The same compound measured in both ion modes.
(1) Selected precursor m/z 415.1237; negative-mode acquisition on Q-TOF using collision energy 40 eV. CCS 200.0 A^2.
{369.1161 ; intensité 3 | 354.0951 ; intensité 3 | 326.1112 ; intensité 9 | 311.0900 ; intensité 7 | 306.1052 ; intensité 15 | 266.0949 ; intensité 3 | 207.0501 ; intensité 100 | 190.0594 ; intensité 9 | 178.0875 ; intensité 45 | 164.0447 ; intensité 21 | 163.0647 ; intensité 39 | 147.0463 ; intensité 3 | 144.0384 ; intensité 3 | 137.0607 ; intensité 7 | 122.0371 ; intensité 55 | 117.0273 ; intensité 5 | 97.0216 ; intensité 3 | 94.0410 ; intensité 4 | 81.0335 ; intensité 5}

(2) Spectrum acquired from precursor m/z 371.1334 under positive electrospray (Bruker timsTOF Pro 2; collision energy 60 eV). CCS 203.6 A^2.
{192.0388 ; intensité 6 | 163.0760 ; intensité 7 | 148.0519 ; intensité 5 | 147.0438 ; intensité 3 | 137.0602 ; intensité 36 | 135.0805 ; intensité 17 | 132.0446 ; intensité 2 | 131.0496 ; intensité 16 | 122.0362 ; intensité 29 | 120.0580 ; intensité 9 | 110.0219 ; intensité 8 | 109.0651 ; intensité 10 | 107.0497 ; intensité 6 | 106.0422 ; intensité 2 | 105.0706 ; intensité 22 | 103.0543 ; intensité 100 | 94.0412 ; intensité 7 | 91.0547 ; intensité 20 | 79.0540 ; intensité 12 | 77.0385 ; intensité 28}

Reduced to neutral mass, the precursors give 370.1255 from 415.1237 as [M+HCOO]-; 370.1261 from 371.1334 as [M+H]+.
FORMULA	C16H17F3N4O3
FRAGMENTS	from the [M+H]+ precursor, 137.0602 C8H9O2+; 135.0805 C9H11O+; 103.0543 C8H7+; 91.0547 C7H7+; 77.0385 C6H5+
SMILES	COc1cccc2c1OCC(NC(=O)Nc1cnn(CC(F)(F)F)c1)C2
